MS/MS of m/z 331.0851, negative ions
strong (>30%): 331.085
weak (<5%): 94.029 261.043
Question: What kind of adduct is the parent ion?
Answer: [M-H]-
Question: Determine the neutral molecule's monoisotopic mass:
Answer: 332.0928
Question: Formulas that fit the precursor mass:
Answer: C12H22F2O4S2 (-1.1 ppm), C17H17ClN2O3 (-1.2 ppm), C13H15F3N4OS (+1.5 ppm), C16H9FN8 (-3.1 ppm); 39 CHNOPSFCl formulas within 5 ppm
Question: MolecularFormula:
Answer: C17H17ClN2O3
Question: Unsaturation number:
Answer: 10
Question: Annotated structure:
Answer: Cc1ccc(Cl)cc1NC(=O)c1ccnc(OC2CCOC2)c1
Question: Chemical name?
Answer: N-(5-chloro-2-methylphenyl)-2-(oxolan-3-yloxy)pyridine-4-carboxamide
Question: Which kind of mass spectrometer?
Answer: Orbitrap ID-X
Question: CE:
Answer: 20% (normalized)
